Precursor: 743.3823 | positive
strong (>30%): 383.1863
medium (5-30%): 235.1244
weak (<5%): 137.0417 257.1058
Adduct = [2M+Na]+
Formula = C19H25FN4O2
Precursor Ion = C38H50F2N8NaO4+
Fragments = 235.1244 C13H16FN2O+
Rdbe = 9
Smiles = Cc1ccc(C(=O)N2CCN(Cc3nc(CC(C)C)no3)CC2)cc1F
Name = 1-(3-fluoro-4-methylbenzoyl)-4-{[3-(2-methylpropyl)-1,2,4-oxadiazol-5-yl]methyl}piperazine
Instrument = Bruker timsTOF Pro 2
Collision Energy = 20/40/60 eV combined
Ccs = 271.2
